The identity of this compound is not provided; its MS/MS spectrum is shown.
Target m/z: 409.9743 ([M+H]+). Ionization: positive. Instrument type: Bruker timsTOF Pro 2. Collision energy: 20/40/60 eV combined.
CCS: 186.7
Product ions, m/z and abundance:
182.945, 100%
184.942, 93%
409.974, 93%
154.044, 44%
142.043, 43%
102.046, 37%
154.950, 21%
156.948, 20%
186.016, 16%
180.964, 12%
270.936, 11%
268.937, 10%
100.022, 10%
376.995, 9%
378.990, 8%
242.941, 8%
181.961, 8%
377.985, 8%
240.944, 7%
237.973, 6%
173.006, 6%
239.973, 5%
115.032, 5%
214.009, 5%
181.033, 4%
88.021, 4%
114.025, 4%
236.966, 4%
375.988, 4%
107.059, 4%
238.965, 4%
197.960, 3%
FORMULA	C14H12BrN5OS2
SMILES	Brc1ccccc1-c1nnc(CSc2nnc(NC3CC3)s2)o1
